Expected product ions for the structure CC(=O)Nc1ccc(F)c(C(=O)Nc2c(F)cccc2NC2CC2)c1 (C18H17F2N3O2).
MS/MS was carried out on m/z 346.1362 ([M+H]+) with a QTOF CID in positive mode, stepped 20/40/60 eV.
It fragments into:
intense [over 30%]: 180.046. moderate [5 to 30%]: 83.030 / 110.041 / 111.025 / 138.036 / 152.051 / 346.136. faint [up to 5%]: 328.126.
Collision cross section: 179.9
